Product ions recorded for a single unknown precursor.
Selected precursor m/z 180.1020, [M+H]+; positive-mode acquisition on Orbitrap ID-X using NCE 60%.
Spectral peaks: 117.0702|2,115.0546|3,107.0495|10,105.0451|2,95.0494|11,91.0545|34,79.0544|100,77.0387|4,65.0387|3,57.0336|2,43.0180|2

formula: C10H13NO2
smiles: CC(C(=O)O)C(N)c1ccccc1
